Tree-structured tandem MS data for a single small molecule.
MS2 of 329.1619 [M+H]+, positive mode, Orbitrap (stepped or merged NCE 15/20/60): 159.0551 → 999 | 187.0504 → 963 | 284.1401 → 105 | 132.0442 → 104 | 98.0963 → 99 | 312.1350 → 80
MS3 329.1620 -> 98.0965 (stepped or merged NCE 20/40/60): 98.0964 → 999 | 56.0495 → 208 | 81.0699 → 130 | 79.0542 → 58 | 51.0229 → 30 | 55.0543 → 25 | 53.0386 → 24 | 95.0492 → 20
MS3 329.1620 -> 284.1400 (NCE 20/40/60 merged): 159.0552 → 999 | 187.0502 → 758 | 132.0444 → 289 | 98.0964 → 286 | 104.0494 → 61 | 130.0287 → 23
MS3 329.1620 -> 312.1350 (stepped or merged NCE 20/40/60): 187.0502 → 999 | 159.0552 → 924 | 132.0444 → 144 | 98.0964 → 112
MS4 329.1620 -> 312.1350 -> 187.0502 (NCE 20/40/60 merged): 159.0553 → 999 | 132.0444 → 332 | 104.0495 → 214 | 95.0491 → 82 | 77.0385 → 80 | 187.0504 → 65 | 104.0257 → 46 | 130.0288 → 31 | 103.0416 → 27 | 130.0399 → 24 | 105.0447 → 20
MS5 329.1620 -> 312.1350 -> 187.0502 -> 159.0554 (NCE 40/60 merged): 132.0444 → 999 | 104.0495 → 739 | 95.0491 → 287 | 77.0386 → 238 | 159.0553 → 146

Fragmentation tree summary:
C17H21N4O3+ -(C11H9N3O3)-> C6H12N+
C17H21N4O3+ -(CH3NO)-> C16H18N3O2+
C17H21N4O3+ -(H3N)-> C17H18N3O3+ -(C7H11NO)-> C10H7N2O2+ -(CO)-> C9H7N2O+
1. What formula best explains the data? C17H20N4O3
2. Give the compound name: 1-[2-(1-oxo-1,2-dihydrophthalazin-2-yl)acetamido]cyclohexane-1-carboxamide
3. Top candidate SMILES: NC(=O)C1(NC(=O)Cn2ncc3ccccc3c2=O)CCCCC1
